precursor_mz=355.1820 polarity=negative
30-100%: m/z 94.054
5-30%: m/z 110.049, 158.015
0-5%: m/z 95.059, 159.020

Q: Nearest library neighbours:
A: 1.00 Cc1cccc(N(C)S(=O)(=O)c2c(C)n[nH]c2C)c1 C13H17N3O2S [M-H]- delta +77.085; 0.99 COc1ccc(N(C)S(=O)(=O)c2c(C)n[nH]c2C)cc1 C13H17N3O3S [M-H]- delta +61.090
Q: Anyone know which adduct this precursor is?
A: [M-H]-
Q: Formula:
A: C16H28N4O3S
Q: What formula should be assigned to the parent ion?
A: C16H27N4O3S-
Q: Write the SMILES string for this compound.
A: COC1CCCC1NC1CCN(S(=O)(=O)c2c(C)n[nH]c2C)CC1
Q: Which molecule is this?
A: 1-[(3,5-dimethyl-1H-pyrazol-4-yl)sulfonyl]-N-[(1R,2R)-2-methoxycyclopentyl]piperidin-4-amine
Q: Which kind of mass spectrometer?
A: Bruker timsTOF Pro 2
Q: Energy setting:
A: 60 eV
Q: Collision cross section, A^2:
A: 186.7
